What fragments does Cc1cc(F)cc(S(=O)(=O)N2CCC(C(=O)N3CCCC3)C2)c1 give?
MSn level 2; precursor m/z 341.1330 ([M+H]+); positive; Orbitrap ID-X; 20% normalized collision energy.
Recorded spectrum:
>30%: [341.1322 [C16H22FN2O3S+], 72.0806 [C4H10N+]]
5-30%: [151.1228 [C9H15N2+], 242.0644 [C11H13FNO2S+], 288.0698 [C15H14NO3S+]]
<5%: [270.0589 [C12H13FNO3S+]]
